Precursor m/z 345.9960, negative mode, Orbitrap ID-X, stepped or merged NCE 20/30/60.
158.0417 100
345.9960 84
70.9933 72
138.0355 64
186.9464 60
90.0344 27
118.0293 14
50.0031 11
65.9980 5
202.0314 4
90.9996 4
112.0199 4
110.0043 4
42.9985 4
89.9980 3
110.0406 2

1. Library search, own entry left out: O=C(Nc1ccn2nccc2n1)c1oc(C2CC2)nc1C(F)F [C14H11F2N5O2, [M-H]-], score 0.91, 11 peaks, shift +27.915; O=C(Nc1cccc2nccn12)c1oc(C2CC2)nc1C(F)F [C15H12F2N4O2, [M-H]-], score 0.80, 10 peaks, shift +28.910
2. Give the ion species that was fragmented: [M-H]-
3. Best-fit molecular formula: C13H9Cl2F2N3O2
4. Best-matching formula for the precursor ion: C13H8Cl2F2N3O2-
5. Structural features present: amide; pyridine; aryl chloride
6. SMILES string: O=C(Nc1ncc(Cl)cc1Cl)c1oc(C2CC2)nc1C(F)F
